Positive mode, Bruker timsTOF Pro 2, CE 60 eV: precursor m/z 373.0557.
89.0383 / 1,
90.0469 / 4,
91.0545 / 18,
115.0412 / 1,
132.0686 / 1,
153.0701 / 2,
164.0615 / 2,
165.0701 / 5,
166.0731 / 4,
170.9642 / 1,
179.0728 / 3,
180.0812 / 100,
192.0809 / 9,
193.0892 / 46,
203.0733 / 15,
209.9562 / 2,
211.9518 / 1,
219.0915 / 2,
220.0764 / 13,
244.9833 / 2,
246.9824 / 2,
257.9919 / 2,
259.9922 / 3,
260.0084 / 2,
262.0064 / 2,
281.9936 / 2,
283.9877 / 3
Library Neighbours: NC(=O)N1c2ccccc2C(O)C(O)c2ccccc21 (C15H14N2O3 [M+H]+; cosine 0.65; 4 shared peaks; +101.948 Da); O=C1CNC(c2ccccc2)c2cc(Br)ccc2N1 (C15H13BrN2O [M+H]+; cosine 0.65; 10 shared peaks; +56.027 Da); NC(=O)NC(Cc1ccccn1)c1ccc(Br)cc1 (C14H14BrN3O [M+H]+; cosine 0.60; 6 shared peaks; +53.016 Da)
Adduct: [M+H]+
Neutral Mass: 372.0473
Formula: C18H17BrN2O2
Precursor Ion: C18H18BrN2O2+
Diagnostic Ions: 91.0545 = benzyl/tropylium
Groups: amide; lactam; benzene ring; aryl bromide
Smiles: CCC(=O)N1CC(=O)Nc2ccc(Br)cc2C1c1ccccc1
